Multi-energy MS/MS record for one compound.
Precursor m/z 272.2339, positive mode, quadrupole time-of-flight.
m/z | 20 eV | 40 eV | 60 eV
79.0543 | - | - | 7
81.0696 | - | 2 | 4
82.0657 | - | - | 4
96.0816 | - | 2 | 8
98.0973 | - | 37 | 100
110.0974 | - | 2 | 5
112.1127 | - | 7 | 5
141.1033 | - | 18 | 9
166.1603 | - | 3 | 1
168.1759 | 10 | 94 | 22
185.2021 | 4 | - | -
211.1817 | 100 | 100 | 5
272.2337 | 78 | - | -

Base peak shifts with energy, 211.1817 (C12H23N2O+) first, then 98.0973 (C6H12N+) at the top of the ramp.
Adduct: [M+H]+
Fragments: 211.1817 C12H23N2O+, 168.1759 C11H22N+, 141.1033 C7H13N2O+, 98.0973 C6H12N+
Formula: C14H29N3O2
Smiles: CC(C)CCN1CCC(CNC(=O)NCCO)CC1
